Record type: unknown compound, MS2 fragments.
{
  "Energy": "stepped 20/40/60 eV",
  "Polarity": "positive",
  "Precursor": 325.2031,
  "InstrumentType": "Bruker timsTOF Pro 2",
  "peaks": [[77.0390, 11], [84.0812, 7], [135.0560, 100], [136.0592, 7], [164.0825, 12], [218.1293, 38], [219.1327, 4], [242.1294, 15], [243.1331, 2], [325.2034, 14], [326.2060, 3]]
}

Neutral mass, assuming [M+H]+: 325.2031 - 1.0073 = 324.1958 Da.
Note: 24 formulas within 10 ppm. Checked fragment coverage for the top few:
C16H25FN4O2 -1.0 ppm, 84%
C11H26ClFN8 +1.6 ppm, 86%
C19H24N4O +2.5 ppm, 92%
C17H29N2O2P -2.6 ppm, 60%
C16H28N4OS -7.9 ppm, 84%
Going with C19H24N4O here - most fragments fit it, +2.5 ppm off, RDBE 10.
Assigned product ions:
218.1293 C12H16N3O+, loss of C7H9N
164.0825 C8H10N3O+, loss of C11H15N
135.0560 C7H7N2O+, loss of C12H18N2
84.0812 C5H10N+, loss of C14H15N3O; tetrahydropyridinium (piperidine type)
77.0390 C6H5+, loss of C13H20N4O; phenyl
The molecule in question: 1-(5-cyclopropyl-1H-pyrazole-3-carbonyl)-N-(2-methylphenyl)piperidin-4-amine (C19H24N4O), SMILES Cc1ccccc1NC1CCN(C(=O)c2cc(C3CC3)[nH]n2)CC1.
